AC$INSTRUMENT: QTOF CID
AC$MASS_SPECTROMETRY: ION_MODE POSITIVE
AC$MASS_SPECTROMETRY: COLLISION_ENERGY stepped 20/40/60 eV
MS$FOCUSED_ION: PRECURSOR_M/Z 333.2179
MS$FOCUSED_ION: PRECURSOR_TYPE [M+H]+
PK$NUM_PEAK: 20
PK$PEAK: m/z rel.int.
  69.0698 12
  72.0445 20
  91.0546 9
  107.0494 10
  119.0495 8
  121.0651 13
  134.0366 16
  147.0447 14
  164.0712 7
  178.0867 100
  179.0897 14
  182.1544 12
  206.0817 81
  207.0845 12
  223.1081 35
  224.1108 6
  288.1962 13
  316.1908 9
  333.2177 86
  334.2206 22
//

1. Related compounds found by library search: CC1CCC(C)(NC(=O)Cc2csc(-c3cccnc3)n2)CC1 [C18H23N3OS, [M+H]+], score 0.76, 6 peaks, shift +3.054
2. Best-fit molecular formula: C19H28N2O3
3. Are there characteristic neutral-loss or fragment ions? 107.0494 = hydroxybenzyl
4. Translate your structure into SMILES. CN(C(=O)COc1ccc(CC(N)=O)cc1)C1CCCCCCC1
5. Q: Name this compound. 2-[4-(carbamoylmethyl)phenoxy]-N-cyclooctyl-N-methylacetamide
